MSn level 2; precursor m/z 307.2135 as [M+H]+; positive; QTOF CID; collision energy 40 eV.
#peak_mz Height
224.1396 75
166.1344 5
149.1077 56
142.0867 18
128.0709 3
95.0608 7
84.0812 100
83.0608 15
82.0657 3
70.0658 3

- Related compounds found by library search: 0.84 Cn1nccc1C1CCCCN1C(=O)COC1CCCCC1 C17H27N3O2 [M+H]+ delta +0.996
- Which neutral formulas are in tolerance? C13H27FN4O3 (-1.6 ppm), C16H26N4O2 (+2.1 ppm), C11H24F2N8 (-9.7 ppm); 11 CHNOPSFCl formulas within 10 ppm
- Molecular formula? C16H26N4O2
- Exercise: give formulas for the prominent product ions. 224.1396 C11H18N3O2+; 149.1077 C9H13N2+; 84.0812 C5H10N+
- Identify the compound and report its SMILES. Cn1nccc1C1CCCCN1C(=O)COC1CCNCC1
